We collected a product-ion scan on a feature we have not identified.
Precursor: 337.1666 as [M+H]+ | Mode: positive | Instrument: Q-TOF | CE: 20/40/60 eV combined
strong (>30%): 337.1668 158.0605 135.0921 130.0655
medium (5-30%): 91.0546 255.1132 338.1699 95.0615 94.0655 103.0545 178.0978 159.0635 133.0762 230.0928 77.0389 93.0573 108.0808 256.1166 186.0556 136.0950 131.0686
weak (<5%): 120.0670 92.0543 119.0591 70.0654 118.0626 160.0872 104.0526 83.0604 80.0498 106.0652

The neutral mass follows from [M+H]+ as 337.1666 - 1.0073 = 336.1593 Da.
44 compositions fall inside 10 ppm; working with C19H20N4O2 (+2.1 ppm; RDBE 12).
Consistent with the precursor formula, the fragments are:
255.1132 C15H15N2O2+, loss of C4H6N2
158.0605 C10H8NO+, loss of C9H13N3O
135.0921 C8H11N2+, loss of C11H10N2O2
130.0655 C9H8N+, loss of C10H13N3O2
95.0615 C5H7N2+, loss of C14H14N2O2
94.0655 C6H8N+, loss of C13H13N3O2
91.0546 C7H7+, loss of C12H14N4O2
Record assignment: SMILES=Cc1ccc(-c2cc(C(=O)N3CCCC3c3cnn(C)c3)on2)cc1; formula=C19H20N4O2
